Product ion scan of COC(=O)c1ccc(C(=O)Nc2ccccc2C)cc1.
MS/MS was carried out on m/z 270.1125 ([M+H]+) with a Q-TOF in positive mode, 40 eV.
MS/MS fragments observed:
- tall: 103.018; 135.045; 163.040
- medium: 75.023; 77.039; 91.054; 119.013; 120.021
